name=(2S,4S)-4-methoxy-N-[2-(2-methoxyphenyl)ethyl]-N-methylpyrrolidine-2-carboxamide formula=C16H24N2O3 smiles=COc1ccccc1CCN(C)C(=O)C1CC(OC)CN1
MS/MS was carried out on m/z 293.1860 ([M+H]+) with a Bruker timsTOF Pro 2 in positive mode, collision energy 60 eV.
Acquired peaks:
[68.0501, 100] (C4H6N+) / [77.0391, 32] (C6H5+) / [79.0547, 38] (C6H7+) / [91.0545, 7] (C7H7+) / [100.0762, 17] (C5H10NO+) / [103.0547, 35] (C8H7+) / [105.0704, 75] (C8H9+) / [120.0575, 12] (C8H8O+) / [135.0809, 32] (C9H11O+)
